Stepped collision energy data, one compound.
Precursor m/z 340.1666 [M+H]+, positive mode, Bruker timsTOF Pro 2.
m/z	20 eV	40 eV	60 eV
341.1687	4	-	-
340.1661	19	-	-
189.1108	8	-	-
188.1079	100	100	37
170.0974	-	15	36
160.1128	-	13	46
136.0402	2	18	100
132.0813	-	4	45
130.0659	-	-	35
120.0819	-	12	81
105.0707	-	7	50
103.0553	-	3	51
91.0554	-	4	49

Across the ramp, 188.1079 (C12H14NO+) is the base peak at the low end and 136.0402 (C7H6NO2+) at the high end.
{"fragments": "188.1079 C12H14NO+; 170.0974 C12H12N+; 160.1128 C11H14N+; 136.0402 C7H6NO2+; 132.0813 C9H10N+; 130.0659 C9H8N+; 120.0819 C8H10N+; 105.0707 C8H9+", "formula": "C19H21N3O3", "smiles": "Cc1ccc(C(=O)NC(CN2CCCC2=O)c2ccccc2)c(=O)[nH]1"}
